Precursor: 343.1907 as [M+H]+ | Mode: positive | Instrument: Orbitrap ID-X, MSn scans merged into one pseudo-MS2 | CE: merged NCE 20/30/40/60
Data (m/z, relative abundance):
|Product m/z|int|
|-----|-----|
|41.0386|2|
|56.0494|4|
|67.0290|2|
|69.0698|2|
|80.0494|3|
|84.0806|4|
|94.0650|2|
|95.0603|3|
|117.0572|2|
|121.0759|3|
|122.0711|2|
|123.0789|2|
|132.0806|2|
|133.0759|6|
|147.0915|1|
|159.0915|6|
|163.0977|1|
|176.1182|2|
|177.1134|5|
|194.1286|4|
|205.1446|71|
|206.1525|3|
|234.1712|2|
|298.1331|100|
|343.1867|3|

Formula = C14H26N6O2S
Smiles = Cc1cc(N2CCCCC2)nc(NCCNS(=O)(=O)N(C)C)n1
